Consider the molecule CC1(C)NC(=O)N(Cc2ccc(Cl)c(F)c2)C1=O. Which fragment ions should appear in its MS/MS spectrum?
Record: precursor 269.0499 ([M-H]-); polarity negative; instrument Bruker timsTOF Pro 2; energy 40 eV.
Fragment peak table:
- 111.020(100.0)
- 224.030(8.7)
- 226.042(14.9)
- 254.024(12.2)
CCS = 158.7
